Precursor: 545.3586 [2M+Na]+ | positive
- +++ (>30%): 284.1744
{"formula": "C15H23N3O", "precursor_ion": "C30H46N6NaO2+", "fragments": "284.1744 C15H23N3NaO+", "instrument": "Bruker timsTOF Pro 2", "collision_energy": "40 eV", "ccs": "241.5"}
